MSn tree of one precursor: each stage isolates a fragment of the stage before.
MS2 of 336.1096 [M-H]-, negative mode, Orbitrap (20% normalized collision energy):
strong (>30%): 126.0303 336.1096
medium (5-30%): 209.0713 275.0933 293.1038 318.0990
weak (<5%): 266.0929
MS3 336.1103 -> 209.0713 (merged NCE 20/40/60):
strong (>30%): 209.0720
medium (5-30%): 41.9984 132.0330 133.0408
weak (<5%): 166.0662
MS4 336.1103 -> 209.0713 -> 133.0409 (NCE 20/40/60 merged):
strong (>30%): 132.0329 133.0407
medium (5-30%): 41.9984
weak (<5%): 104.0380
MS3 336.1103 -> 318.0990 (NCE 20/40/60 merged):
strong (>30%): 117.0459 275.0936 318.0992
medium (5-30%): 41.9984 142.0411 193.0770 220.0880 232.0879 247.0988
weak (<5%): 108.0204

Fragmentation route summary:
C17H14N5O3- -(C4H5N3O2)-> C13H9N2O- -(C6H4)-> C7H5N2O-
C17H14N5O3- -(H2O)-> C17H12N5O2-
FORMULA	C17H15N5O3
SMILES	Nc1c(C(=O)Nc2ccccc2Nc2ccccc2)[nH]c(=O)[nH]c1=O
